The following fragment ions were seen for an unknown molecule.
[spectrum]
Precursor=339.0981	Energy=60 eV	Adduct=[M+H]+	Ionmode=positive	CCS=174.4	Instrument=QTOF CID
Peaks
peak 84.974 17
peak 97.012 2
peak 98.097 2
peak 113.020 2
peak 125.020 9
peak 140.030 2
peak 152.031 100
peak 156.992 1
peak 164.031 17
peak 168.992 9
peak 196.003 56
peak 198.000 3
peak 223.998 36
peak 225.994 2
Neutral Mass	338.0901
Precursor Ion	C16H17F2N2O2S+
Fragments	223.998 C10H4F2NOS+; 196.003 C9H4F2NS+
Formula	C16H16F2N2O2S
Rdbe	9
Groups	amide, benzene ring, morpholine, thiazole, aryl fluoride
Smiles	CC1CN(C(=O)c2csc(-c3c(F)cccc3F)n2)CC(C)O1
